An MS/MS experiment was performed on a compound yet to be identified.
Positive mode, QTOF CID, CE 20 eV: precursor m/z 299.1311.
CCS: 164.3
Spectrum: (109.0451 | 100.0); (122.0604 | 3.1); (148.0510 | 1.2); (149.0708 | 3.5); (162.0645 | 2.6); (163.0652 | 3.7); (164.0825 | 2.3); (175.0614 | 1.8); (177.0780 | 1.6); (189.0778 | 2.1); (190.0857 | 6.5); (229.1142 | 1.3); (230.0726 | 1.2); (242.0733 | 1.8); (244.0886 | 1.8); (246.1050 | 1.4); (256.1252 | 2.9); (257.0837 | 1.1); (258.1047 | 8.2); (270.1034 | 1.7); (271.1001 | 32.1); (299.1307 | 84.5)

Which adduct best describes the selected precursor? [M+H]+. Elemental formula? C16H15FN4O. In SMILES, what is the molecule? Cc1noc2ncnc(N(Cc3ccccc3F)C3CC3)c12. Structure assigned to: N-cyclopropyl-N-[(2-fluorophenyl)methyl]-3-methyl-[1,2]oxazolo[5,4-d]pyrimidin-4-amine.
